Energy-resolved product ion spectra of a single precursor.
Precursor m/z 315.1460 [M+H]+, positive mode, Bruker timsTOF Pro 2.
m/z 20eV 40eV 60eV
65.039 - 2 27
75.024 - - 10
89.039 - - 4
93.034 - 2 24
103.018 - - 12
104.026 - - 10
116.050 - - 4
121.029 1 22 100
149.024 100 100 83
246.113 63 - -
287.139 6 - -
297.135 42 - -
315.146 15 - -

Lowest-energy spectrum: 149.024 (C8H5O3+) on top. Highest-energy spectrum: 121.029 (C7H5O2+) on top.
Q: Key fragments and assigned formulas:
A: 297.135 C16H17N4O2+; 246.113 C14H16NO3+; 149.024 C8H5O3+; 121.029 C7H5O2+; 104.026 C5H2N3+; 103.018 C7H3O+; 93.034 C6H5O+; 75.024 C6H3+
Q: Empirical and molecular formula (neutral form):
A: C16H18N4O3
Q: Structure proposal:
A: O=C(O)c1ccc(C(=O)N2CCCC(Cn3ccnn3)C2)cc1
